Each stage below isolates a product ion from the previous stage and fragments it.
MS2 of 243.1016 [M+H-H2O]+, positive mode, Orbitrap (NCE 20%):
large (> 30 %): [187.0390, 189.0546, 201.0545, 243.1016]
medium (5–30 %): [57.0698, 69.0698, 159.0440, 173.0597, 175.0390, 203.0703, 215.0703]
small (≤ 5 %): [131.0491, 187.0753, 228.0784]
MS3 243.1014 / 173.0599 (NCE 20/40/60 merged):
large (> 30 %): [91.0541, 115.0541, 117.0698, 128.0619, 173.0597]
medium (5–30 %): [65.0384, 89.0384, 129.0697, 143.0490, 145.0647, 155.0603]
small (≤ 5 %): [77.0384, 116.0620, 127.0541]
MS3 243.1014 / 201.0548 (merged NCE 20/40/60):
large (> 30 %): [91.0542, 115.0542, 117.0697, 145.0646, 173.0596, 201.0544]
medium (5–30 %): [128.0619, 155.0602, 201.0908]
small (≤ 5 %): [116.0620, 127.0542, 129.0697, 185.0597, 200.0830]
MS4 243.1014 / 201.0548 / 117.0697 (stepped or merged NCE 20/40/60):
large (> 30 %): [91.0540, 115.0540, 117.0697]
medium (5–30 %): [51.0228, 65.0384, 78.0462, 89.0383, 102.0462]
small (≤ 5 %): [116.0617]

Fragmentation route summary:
C15H15O3+, minus C4H6O gives C11H9O2+
C15H15O3+, minus C3H6 gives C12H9O3+, minus C3O3 gives C9H9+
Question: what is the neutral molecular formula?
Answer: C15H16O4
Question: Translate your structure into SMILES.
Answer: COc1ccc2ccc(=O)oc2c1CC=C(C)CO
Question: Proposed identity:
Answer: Micromarin F
Question: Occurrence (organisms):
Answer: Micromelum minutum
